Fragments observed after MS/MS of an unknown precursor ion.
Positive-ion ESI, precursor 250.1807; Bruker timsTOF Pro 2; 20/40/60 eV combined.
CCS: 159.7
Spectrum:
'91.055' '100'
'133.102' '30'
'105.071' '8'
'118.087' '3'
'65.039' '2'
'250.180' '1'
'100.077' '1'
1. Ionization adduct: [M+H]+
2. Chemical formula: C15H23NO2
3. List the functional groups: alcohol; secondary amine; benzene ring
4. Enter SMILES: CC(C)C(NCC1(O)CCOC1)c1ccccc1
